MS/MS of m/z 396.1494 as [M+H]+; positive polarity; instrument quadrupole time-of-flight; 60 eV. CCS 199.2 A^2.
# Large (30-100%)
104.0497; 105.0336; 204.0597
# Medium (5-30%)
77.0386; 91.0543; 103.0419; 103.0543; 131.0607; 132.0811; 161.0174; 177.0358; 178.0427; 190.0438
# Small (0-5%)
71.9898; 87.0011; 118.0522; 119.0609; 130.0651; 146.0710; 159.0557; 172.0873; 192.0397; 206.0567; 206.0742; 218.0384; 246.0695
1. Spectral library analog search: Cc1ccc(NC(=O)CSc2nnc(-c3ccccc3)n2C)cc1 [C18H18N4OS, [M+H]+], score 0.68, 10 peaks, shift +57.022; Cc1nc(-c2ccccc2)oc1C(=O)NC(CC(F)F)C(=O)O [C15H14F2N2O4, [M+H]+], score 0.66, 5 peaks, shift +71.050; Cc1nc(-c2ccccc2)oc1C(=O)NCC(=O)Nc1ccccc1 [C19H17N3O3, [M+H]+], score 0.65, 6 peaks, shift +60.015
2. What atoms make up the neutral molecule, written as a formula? C20H21N5O2S
3. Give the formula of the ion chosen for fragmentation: C20H22N5O2S+
4. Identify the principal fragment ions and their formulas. 204.0597 C10H10N3S+; 190.0438 C9H8N3S+; 104.0497 C7H6N+
5. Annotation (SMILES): CCn1c(SCC(=O)NC(=O)NCc2ccccc2)nnc1-c1ccccc1
